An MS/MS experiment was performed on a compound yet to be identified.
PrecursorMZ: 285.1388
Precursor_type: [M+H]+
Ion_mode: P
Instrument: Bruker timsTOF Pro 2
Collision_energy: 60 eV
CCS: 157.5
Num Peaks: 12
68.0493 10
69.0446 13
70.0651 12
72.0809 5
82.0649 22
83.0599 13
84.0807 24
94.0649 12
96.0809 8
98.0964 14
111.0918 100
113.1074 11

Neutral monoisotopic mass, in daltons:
284.1307
Give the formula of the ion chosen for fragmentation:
C12H21N4O2S+
Exercise: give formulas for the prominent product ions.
111.0918 C6H11N2+, 84.0807 C5H10N+, 82.0649 C5H8N+
What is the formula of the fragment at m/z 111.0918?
C6H11N2+
Precursor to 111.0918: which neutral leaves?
C6H10N2O2S
Identify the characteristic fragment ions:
70.0651 = pyrrolinium (proline/pyrrolidine immonium)
Assigned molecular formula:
C12H20N4O2S
Total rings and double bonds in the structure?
5
Which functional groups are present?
tertiary amine, sulfonamide, pyrrolidine, imidazole
Give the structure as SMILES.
CC1CC(N2CCCC2)CN1S(=O)(=O)c1ncc[nH]1
